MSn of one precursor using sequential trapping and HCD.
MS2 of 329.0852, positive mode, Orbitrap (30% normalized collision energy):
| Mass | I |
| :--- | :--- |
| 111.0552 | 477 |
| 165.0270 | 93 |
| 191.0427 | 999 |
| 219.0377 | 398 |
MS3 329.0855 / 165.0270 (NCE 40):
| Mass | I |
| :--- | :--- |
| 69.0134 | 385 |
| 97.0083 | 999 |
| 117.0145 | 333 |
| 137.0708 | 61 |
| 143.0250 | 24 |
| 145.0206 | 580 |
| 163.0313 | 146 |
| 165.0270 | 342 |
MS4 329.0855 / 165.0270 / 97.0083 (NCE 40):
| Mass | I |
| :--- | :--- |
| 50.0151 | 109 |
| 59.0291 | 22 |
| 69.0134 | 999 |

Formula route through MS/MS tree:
C13H12F3N4O3+, minus C8H8N2O2 gives C5H4F3N2O+
ADDUCT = [M+H]+
FORMULA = C13H11F3N4O3
SMILES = CC(C(=O)Nc1ncccc1O)n1nc(C(F)(F)F)ccc1=O
